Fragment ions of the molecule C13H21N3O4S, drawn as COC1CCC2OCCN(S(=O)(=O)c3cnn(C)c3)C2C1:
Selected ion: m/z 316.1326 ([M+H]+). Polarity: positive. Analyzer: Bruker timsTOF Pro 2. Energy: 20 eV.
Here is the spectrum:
79.0551:8 81.0706:4 108.0820:2 110.0967:2 111.0810:6 122.0974:3 138.0921:46 139.0993:24 145.0075:37 154.0865:2 188.0493:100 206.0600:10 216.0441:9 218.0598:3 242.0597:34 284.1069:47 316.1349:2
